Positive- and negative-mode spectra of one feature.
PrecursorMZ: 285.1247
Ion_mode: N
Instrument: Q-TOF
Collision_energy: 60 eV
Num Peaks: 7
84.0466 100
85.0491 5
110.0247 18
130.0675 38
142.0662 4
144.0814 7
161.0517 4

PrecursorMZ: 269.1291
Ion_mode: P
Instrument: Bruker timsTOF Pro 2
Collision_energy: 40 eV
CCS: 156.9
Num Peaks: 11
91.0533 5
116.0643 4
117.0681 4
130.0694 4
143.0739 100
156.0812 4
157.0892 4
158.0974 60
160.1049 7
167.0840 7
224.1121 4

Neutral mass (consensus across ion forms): 286.1320 from 285.1247 as [M-H]-, 286.1324 from 269.1291 as [M+H-H2O]+
Formula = C16H18N2O3
Fragments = from the [M-H]- precursor, 144.0814 C10H10N-, 142.0662 C10H8N-, 130.0675 C9H8N-, 110.0247 C5H4NO2-, 84.0466 C4H6NO-
Smiles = c1cc(C)c2c(CCNC(=O)C3CC3C(=O)O)c[nH]c2c1
